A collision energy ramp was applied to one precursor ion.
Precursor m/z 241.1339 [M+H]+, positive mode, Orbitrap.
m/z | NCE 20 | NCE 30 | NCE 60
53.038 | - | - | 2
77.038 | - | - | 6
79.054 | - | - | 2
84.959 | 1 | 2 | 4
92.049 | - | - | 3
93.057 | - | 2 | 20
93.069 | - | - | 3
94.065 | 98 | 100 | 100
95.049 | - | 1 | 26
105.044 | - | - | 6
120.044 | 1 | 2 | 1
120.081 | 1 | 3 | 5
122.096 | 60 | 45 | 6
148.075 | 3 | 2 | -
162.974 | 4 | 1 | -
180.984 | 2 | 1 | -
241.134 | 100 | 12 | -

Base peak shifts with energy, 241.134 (C15H17N2O+) first, then 94.065 (C6H8N+) at the top of the ramp.
Composition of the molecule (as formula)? C15H16N2O. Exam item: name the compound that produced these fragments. INH14. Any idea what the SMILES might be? CCc1ccc(NC(=O)Nc2ccccc2)cc1.
